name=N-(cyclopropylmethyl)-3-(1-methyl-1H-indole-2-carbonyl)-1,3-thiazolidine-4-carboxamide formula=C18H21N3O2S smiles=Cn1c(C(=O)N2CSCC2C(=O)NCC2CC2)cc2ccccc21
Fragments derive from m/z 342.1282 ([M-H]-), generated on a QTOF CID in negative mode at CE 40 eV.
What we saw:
HIGH (> 30 %): 130.0665,156.0491 | MID (5–30 %): 165.0657,199.0881 | LOW (≤ 5 %): 165.0697,217.0434
Ion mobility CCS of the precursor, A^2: 181.2
